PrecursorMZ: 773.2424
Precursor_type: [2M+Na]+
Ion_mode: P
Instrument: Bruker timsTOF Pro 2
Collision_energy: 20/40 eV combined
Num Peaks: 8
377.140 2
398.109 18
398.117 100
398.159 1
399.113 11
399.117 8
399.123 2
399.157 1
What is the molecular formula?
C18H21N3O4S
